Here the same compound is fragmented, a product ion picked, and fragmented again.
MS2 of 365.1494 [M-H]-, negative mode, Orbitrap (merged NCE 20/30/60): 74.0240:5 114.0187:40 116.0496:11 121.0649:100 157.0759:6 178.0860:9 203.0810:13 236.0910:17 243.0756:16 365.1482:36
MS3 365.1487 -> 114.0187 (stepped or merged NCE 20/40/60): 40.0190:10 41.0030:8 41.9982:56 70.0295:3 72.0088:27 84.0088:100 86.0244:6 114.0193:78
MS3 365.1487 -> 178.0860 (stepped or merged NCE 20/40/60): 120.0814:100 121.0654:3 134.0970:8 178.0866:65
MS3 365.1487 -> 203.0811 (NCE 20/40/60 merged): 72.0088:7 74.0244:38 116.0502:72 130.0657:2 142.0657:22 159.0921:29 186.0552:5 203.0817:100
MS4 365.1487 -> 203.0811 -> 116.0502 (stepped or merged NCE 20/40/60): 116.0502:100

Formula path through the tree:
C21H21N2O4- -(C17H17NO)-> C4H4NO3-
C21H21N2O4- -(C11H9NO2)-> C10H12NO2-
C21H21N2O4- -(C10H10O2)-> C11H11N2O2- -(C3H5NO2)-> C8H6N-
{"formula": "C21H22N2O4", "smiles": "Cc1ccc(C)c(OCC(=O)NC(Cc2c[nH]c3ccccc23)C(=O)O)c1"}
